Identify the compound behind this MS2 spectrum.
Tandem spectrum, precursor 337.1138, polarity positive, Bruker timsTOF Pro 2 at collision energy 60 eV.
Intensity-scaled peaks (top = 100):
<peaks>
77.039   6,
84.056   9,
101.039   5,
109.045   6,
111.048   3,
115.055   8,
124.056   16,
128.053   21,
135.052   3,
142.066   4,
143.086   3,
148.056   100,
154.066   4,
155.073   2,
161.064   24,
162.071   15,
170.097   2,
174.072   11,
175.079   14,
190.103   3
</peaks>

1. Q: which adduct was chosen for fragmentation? [M+H]+
2. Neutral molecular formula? C15H17FN4O2S
3. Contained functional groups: aniline nitrogen; sulfonamide; benzene ring; aryl fluoride
4. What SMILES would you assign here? c1ccc2c(c1F)N(S(=O)(=O)c1cn(C)nn1)CC21CCCC1
